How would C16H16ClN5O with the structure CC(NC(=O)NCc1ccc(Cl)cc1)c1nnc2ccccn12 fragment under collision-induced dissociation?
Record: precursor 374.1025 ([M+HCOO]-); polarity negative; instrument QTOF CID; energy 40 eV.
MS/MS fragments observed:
MZ:118.041, intensity:100, id:C6H4N3-
MZ:172.039, intensity:20
MZ:187.062, intensity:18, id:C9H7N4O-
MZ:138.011, intensity:16, id:C7H5ClN-
MZ:166.004, intensity:11
MZ:91.030, intensity:6
MZ:187.067, intensity:4
MZ:166.011, intensity:3
MZ:144.055, intensity:2, id:C8H6N3-
